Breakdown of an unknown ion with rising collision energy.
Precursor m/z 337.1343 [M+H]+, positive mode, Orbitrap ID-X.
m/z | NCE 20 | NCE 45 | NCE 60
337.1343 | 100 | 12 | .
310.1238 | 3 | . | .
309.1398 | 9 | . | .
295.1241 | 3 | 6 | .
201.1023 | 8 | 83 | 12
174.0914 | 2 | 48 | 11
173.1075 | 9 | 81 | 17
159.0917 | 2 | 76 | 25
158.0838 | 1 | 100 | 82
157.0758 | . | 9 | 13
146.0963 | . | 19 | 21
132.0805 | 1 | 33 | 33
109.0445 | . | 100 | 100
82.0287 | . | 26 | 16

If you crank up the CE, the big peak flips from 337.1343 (C20H18FN2O2+) to 109.0445 (C7H6F+).
fragments	201.1023 C12H13N2O+, 174.0914 C11H12NO+, 173.1075 C11H13N2+, 159.0917 C10H11N2+, 158.0838 C10H10N2+, 157.0758 C10H9N2+, 146.0963 C10H12N+, 132.0805 C9H10N+
formula	C20H17FN2O2
smiles	Fc1ccc(CC(=O)N2CCc3cc(-c4cc(C)no4)ccc32)cc1
name	2-(4-FLUOROPHENYL)-1-[5-(3-METHYL-1,2-OXAZOL-5-YL)-2,3-DIHYDRO-1H-INDOL-1-YL]ETHAN-1-ONE
